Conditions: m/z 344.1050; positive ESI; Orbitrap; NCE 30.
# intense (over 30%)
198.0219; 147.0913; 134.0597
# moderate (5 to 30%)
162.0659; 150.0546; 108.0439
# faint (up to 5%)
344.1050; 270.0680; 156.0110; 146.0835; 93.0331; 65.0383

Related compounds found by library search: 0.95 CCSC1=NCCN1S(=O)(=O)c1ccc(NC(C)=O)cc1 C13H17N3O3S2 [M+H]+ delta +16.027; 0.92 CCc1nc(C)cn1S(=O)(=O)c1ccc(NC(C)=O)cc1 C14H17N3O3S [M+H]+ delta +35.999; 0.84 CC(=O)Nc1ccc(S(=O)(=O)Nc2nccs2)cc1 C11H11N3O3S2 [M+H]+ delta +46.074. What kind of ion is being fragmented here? [M+H]+. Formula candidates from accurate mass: C10H14FN9O2S (+0.6 ppm), C17H17N3O3S (-3.9 ppm), C9H19ClFN7O2S (-4.7 ppm); 41 CHNOPSFCl formulas within 5 ppm. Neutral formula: C17H17N3O3S. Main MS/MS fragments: 198.0219 C8H8NO3S+; 156.0110 C6H6NO2S+; 147.0913 C9H11N2+; 134.0597 C8H8NO+. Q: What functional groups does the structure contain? amide, benzene ring, imidazole. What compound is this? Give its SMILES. CC(=O)Nc1ccc(S(=O)(=O)n2cnc3cc(C)c(C)cc32)cc1.
